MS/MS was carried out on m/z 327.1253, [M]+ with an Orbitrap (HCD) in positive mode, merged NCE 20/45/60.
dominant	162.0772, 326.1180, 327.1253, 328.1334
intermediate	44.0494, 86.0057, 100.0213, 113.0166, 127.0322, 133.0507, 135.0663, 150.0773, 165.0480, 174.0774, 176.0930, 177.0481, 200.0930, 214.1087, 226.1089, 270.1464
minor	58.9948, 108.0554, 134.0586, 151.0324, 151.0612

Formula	C15H17N7S
Smiles	Cn1cnc2ncnc(N3CC4CN(c5nccs5)CC4C3)c21
